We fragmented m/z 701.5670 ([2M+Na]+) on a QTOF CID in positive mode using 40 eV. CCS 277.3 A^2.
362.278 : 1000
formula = C19H37N3O2
fragments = 362.278 C19H37N3NaO2+
